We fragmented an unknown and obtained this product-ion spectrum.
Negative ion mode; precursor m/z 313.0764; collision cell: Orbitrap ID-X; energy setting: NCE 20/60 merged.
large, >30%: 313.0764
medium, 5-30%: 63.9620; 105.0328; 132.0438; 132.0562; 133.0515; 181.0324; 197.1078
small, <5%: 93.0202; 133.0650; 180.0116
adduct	[M-H]-
formula	C15H14N4O2S
name	N-{[1,2,4]TRIAZOLO[4,3-A]PYRIDIN-8-YL}-2,3-DIHYDRO-1H-INDENE-5-SULFONAMIDE
smiles	O=S(=O)(Nc1cccn2cnnc12)c1ccc2c(c1)CCC2
